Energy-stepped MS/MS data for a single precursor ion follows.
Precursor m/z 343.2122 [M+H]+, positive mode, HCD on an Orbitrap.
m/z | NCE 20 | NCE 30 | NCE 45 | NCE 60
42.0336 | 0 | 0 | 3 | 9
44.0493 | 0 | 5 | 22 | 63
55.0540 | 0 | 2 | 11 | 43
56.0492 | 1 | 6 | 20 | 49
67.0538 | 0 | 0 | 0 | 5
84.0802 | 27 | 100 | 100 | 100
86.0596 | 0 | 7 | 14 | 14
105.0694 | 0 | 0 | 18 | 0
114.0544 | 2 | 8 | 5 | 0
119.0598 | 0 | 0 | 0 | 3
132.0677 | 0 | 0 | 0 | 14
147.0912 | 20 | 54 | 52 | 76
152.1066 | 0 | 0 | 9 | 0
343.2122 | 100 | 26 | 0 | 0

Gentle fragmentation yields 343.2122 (C19H27N4O2+) as the main ion, while stronger fragmentation makes 84.0802 (C5H10N+) the main ion.
Formula	C19H26N4O2
Smiles	C(C)c1nc2ccccc2n1C1CCN(C(=O)C(C)NC(C)=O)CC1
